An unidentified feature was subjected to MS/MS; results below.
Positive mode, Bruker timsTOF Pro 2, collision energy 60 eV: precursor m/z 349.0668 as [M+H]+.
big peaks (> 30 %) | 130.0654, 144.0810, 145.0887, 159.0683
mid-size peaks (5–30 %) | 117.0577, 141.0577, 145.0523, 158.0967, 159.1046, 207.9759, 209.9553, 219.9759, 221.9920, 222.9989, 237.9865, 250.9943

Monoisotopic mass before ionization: 348.0586. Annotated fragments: 237.9865 C10H9BrNO+; 221.9920 C10H9BrN+; 209.9553 C8H5BrNO+; 159.0683 C8H7N4+; 158.0967 C11H12N+. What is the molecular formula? C15H17BrN4O. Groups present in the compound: amide; benzene ring; aryl bromide. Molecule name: 7-bromo-4,4-dimethyl-1-(1-methyl-1H-1,2,3-triazole-5-carbonyl)-1,2,3,4-tetrahydroquinoline. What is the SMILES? c1nnn(C)c1C(=O)N1CCC(C)(C)c2ccc(Br)cc21.
